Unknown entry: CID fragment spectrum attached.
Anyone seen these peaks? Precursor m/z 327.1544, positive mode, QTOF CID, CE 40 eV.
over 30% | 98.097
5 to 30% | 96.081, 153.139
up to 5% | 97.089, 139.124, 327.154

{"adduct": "[M+H]+", "formula": "C16H23FN2O2S", "smiles": "O=S(=O)(c1ccc(F)cc1C)N1CC2CCCCN2CC1C"}
